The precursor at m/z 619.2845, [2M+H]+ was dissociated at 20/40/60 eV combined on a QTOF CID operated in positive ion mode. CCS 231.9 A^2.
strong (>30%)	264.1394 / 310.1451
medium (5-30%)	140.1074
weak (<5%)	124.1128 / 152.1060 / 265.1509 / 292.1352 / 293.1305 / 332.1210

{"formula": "C16H20FNO4", "rdbe": "7", "smiles": "O=C(O)CC1CCCN(C(=O)COc2cccc(F)c2)CC1"}
